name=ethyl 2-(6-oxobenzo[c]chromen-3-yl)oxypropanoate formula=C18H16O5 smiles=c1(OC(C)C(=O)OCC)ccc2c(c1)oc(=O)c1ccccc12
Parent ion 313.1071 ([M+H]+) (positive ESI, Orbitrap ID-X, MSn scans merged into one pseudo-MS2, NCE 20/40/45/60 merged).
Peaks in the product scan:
strong (>30%): 115.0541 128.0619 141.0697 212.0469 213.0547 313.1068
medium (5-30%): 139.0541 156.0568 165.0699 169.0647 184.0519 211.0754 239.0703 285.0760
weak (<5%): 68.9970 102.0463 155.0490 157.0645 168.0569
